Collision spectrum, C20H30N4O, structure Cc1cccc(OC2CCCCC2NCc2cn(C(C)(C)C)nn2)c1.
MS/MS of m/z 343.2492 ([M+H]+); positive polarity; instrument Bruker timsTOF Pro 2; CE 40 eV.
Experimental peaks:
30-100%: 134.0968 [C9H12N+] 81.0701 [C6H9+] 98.0967 [C6H12N+] | 5-30%: 121.0652 [C8H9O+] 151.1232 179.1297 [C9H15N4+] 106.0654 [C7H8N+] 110.0968 [C7H12N+] 109.0651 [C7H9O+] 83.0605 94.0653 [C6H8N+] 79.0543 [C6H7+] 109.0779 [C6H9N2+] 95.0732 [C6H9N+] 108.0813 [C7H10N+] 218.1543 [C14H20NO+] 91.0546 [C7H7+] 97.0887 [C6H11N+] 96.0809 [C6H10N+] 96.0686
CCS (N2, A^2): 195.8
